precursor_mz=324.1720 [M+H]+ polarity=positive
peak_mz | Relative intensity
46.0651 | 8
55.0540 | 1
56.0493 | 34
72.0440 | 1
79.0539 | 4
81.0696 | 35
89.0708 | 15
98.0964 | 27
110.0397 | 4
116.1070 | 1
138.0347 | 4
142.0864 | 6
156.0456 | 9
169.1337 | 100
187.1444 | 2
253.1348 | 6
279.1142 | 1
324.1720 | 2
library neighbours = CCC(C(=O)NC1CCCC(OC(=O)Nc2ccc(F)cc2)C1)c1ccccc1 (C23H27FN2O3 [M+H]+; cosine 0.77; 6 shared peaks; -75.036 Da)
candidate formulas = C16H22FN3O3 (+0.6 ppm), C11H23ClFN7O (+3.3 ppm), C11H26ClN7S (-3.6 ppm), C14H27FNO4P (-4.5 ppm); 14 CHNOPSFCl formulas within 5 ppm
formula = C16H22FN3O3
precursor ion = C16H23FN3O3+
fragments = 169.1337 C9H17N2O+, 156.0456 C7H7FNO2+, 142.0864 C7H12NO2+, 98.0964 C6H12N+, 89.0708 C3H9N2O+, 81.0696 C6H9+, 56.0493 C3H6N+, 46.0651 C2H8N+
smiles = CCNC(=O)NC1CCCC(OC(=O)Nc2ccc(F)cc2)C1
instrument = Orbitrap ID-X
collision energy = merged NCE 15/20/60
